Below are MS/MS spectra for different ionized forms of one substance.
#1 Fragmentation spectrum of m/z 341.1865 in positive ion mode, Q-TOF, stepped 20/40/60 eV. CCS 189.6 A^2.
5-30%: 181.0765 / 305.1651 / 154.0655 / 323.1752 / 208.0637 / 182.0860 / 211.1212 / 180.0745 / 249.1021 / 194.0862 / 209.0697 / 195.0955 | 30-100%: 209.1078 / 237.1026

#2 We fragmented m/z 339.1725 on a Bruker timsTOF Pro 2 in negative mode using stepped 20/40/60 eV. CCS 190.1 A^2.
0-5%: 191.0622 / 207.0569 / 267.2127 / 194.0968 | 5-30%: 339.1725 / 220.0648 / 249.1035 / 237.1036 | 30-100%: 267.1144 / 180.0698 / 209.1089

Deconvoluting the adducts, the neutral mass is 340.1792 from 341.1865 as [M+H]+; 340.1798 from 339.1725 as [M-H]-.
1. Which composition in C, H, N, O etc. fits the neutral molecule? C20H24N2O3
2. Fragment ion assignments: from the [M-H]- precursor, 267.1144 C16H15N2O2-, 249.1035 C16H13N2O-, 220.0648 C14H8N2O-, 209.1089 C14H13N2-, 180.0698 C12H8N2-
3. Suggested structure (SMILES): CCn1c2ccccc2c2cc(NC(=O)C(O)C(C)(O)CC)ccc21
